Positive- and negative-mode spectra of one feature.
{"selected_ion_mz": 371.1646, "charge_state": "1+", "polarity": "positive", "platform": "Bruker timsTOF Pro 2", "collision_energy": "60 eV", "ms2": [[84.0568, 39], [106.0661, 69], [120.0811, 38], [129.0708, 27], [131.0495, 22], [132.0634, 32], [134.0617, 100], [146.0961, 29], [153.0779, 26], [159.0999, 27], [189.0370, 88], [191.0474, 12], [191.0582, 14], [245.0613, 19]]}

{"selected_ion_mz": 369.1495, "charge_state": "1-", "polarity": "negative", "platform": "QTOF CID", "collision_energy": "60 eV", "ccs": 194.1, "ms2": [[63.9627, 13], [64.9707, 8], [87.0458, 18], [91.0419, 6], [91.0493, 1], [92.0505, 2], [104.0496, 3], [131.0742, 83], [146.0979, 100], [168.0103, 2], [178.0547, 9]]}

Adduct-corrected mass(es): 370.1573 from 371.1646 as [M+H]+; 370.1568 from 369.1495 as [M-H]-.
{"formula": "C17H26N2O5S", "fragments": "from the [M-H]- precursor, 178.0547 C6H12NO3S-; 146.0979 C10H12N-; 131.0742 C9H9N-; 87.0458 C4H7O2-; 63.9627 O2S-", "smiles": "CCC(Cc1ccc(NS(=O)(=O)N2CCC(OC)CC2)cc1)C(=O)O"}
